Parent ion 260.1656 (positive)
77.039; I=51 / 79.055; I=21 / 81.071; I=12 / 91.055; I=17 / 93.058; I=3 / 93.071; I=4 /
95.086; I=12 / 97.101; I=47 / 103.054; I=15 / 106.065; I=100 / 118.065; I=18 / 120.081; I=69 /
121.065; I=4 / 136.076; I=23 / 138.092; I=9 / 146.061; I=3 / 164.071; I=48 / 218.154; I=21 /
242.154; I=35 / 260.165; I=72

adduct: [M+H-H2O]+
neutral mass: 277.1678
formula: C16H23NO3
smiles: O=C(CC1(O)CCCCC1)Nc1ccc(CCO)cc1
instrument: Bruker timsTOF Pro 2
collision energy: stepped 20/40/60 eV
ccs: 169.0
